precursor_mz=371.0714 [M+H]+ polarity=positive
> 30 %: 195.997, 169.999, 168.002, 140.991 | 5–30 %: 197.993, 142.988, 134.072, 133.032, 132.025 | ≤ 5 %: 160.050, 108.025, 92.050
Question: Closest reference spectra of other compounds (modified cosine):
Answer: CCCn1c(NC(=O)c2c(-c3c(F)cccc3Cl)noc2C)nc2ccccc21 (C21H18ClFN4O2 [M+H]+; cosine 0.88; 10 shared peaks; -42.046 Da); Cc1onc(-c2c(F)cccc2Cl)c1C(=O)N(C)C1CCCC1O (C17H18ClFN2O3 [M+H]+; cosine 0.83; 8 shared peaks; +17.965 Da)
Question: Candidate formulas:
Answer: C15H21ClF2O2S2 (+0.5 ppm), C18H12ClFN4O2 (+2.3 ppm), C19H7FN6O2 (+7.2 ppm), C24H9F3O (+9.7 ppm); 174 CHNOPSFCl formulas within 10 ppm
Question: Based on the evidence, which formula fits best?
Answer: C18H12ClFN4O2
Question: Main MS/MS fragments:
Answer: 195.997 C9H4ClFNO+; 168.002 C8H4ClFN+; 160.050 C8H6N3O+; 134.072 C7H8N3+
Question: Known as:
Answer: N-(1H-1,3-benzodiazol-2-yl)-3-(2-chloro-6-fluorophenyl)-5-methyl-1,2-oxazole-4-carboxamide
Question: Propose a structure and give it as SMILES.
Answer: Cc1onc(-c2c(F)cccc2Cl)c1C(=O)Nc1nc2ccccc2[nH]1
Question: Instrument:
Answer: Bruker timsTOF Pro 2
Question: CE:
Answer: 60 eV
Question: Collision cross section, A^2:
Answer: 182.2
